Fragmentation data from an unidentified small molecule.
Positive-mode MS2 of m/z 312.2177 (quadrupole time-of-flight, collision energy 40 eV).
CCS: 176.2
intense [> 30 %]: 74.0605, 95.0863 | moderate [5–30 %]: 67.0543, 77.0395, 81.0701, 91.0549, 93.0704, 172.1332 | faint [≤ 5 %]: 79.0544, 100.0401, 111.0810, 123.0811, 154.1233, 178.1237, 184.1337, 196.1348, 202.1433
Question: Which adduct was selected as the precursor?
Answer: [M+H]+
Question: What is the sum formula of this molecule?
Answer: C17H29NO4
Question: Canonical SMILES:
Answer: C1COCCC12CCN(C(=O)C(O)C1CCCCC1)CCO2
Question: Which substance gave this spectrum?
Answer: 2-cyclohexyl-1-{3,7-dioxa-10-azaspiro[5.6]dodecan-10-yl}-2-hydroxyethan-1-one
